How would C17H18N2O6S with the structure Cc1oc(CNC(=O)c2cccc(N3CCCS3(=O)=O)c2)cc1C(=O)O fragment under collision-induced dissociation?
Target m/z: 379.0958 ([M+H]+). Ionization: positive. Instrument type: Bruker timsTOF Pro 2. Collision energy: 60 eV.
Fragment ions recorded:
STRONG (above 30% of base peak) | 121.0294 [C7H5O2+] / 139.0400 [C7H7O3+] / 104.0509 [C7H6N+]
MEDIUM (5-30%) | 106.0655 [C7H8N+] / 117.0581 [C8H7N+] / 196.0417 [C9H10NO2S+] / 224.0375 [C10H10NO3S+] / 79.0191 [C5H3O+]
